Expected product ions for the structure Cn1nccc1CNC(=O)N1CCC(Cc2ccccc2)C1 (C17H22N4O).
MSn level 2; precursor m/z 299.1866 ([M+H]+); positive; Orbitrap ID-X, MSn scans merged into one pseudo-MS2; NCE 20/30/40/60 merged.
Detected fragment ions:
95.0602 , 1.00
299.1871 , 0.72
138.0662 , 0.70
145.1011 , 0.66
162.1277 , 0.51
188.1071 , 0.51
83.0602 , 0.49
91.0541 , 0.41
56.0130 , 0.37
217.1338 , 0.25
117.0698 , 0.19
160.1121 , 0.15
115.0542 , 0.13
143.0855 , 0.11
105.0697 , 0.11
65.0385 , 0.07
130.0775 , 0.06
121.0760 , 0.05
52.0308 , 0.05
109.0761 , 0.04
